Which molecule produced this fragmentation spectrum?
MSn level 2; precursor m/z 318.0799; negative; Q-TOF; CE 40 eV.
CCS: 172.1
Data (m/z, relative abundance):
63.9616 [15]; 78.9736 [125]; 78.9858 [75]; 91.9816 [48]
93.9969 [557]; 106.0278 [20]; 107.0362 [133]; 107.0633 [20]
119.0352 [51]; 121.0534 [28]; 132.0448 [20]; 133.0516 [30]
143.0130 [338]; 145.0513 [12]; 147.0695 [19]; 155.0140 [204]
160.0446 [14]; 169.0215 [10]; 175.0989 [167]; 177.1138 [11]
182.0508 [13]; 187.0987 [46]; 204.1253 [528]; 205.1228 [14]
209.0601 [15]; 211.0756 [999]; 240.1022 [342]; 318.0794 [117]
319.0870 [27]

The [M-H]- assignment implies a neutral mass of 318.0799 + 1.0073 = 319.0872 Da.
Mass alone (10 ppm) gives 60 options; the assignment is C11H18ClN5O2S, error +0.6 ppm, RDBE 5.
Can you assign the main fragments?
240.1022 C10H15ClN5-, loss of CH2O2S
211.0756 C9H12ClN4-, loss of C2H5NO2S
204.1253 C10H14N5-, loss of CH3ClO2S
175.0989 C9H11N4-, loss of C2H6ClNO2S
143.0130 C4H4ClN4-, loss of C7H13NO2S
107.0362 C4H3N4-, loss of C7H14ClNO2S
93.9969 CH4NO2S-, loss of C10H13ClN4
78.9858 CH3O2S-, loss of C10H14ClN5
78.9736 HNO2S-, loss of C11H16ClN4
Suggested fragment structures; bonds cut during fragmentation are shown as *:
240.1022 *NCC1CCCN(c2ncnc(N)c2Cl)C1
211.0756 *C1CCCN(c2ncnc(N)c2Cl)C1
204.1253 *NCC1CCCN(c2ncnc(N)c2*)C1
175.0989 *c1c(N)ncnc1N1CCCC(*)C1
Confirmed: CS(=O)(=O)NCC1CCCN(c2ncnc(N)c2Cl)C1 (C11H18ClN5O2S).
No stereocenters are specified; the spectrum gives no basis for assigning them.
